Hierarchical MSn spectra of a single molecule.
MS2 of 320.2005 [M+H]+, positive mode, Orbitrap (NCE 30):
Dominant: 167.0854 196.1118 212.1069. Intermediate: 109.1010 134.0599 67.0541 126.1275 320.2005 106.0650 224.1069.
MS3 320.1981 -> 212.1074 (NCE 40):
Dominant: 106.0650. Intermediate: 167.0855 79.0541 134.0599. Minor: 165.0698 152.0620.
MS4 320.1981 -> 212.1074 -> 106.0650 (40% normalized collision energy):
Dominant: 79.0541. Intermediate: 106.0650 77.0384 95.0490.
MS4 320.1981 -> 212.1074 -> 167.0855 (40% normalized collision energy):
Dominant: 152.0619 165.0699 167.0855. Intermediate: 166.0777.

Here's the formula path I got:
C22H26NO+ -(C8H12)-> C14H14NO+ -(C7H6O)-> C7H8N+
C22H26NO+ -(C8H12)-> C14H14NO+ -(CH3NO)-> C13H11+
Which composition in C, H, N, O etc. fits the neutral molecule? C22H25NO
Inferred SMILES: c1ccc(C(C(=O)NCCC2=CCCCC2)c2ccccc2)cc1
Which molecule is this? N-[2-(1-cyclohexen-1-yl)ethyl]-2,2-diphenylacetamide
